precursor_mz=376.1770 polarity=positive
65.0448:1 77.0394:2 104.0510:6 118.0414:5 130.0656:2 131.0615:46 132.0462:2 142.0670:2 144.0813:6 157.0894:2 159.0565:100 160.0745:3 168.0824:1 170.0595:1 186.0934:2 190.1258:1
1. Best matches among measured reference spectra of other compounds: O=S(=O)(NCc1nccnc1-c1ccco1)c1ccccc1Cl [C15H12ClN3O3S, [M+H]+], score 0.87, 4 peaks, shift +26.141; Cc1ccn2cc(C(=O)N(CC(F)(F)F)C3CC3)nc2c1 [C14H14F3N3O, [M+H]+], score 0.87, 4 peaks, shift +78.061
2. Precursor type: [M+H]+
3. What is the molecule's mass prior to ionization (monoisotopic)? 375.1695
4. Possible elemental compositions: C21H21N5O2 (+0.5 ppm), C13H22F5N5O2 (+1.0 ppm), C20H26ClN3O2 (-4.3 ppm), C13H28ClF2N5OS (+7.0 ppm), C10H27ClFN9OS (-9.2 ppm); 71 CHNOPSFCl formulas within 10 ppm
5. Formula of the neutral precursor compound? C21H21N5O2
6. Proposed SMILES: Cc1cc(C(=O)N2CC3(CCOCC3)c3ccccc32)ccc1-n1cnnn1
7. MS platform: Bruker timsTOF Pro 2
8. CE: 40 eV
9. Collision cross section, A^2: 217.4
